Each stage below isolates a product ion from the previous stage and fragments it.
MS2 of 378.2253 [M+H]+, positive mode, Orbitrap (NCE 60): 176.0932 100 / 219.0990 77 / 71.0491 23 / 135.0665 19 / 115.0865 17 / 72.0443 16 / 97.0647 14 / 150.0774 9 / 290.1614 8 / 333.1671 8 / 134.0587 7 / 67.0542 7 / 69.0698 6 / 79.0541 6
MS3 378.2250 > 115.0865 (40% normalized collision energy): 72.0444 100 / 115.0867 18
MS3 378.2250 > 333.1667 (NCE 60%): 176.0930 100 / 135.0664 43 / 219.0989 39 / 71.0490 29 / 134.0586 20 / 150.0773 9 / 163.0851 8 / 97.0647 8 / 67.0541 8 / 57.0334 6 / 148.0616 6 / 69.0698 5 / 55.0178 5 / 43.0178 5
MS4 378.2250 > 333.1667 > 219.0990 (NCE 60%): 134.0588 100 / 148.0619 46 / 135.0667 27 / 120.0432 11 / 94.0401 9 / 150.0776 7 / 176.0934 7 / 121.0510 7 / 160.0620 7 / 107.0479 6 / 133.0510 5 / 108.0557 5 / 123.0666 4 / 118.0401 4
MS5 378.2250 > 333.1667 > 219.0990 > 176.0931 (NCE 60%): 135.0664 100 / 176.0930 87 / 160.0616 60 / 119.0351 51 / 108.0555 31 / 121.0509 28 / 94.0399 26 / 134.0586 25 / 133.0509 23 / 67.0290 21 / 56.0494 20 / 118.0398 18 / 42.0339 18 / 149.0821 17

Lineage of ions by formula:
C17H28N7O3+ -(C12H17N5O2)-> C5H11N2O+
C17H28N7O3+ -(C2H7N)-> C15H21N6O3+ -(C6H10O2)-> C9H11N6O+ -(CHNO)-> C8H10N5+
1. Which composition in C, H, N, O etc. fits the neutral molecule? C17H27N7O3
2. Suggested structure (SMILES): N(C)(C)C(=O)NCCN(C)c1ncnc2c1ncn2CC(O)C1CCCO1
